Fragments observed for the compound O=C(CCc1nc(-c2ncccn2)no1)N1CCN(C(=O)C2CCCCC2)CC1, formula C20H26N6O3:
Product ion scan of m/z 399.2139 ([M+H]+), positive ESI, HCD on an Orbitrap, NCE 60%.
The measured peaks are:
[55.0177, 6]  [55.0541, 55]  [83.0853, 65]  [87.0914, 42]  [97.0395, 6]  [121.0507, 100]
[175.0614, 14]  [203.0563, 5]
